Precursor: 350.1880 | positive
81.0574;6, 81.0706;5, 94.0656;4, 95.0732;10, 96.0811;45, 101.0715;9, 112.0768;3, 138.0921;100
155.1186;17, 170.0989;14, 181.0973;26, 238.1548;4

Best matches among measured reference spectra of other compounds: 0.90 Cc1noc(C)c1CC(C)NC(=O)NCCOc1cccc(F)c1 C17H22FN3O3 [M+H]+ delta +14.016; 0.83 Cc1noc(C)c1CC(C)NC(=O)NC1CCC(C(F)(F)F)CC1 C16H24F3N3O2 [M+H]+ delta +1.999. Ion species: [M+H]+. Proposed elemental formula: C18H24FN3O3. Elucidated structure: Cc1noc(C)c1CC(C)NC(=O)NCC(C)Oc1ccccc1F. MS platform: Bruker timsTOF Pro 2. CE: 40 eV. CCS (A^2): 178.4.
